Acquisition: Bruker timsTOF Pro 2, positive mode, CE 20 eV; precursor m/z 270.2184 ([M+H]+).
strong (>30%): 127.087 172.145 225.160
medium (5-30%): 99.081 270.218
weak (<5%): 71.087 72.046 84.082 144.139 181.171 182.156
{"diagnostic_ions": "84.082 = tetrahydropyridinium (piperidine type)", "formula": "C14H27N3O2", "rdbe": "3", "groups": "amide; urea; piperidine", "smiles": "CCC(CC)C(=O)N1CCC(NC(=O)N(C)C)CC1"}
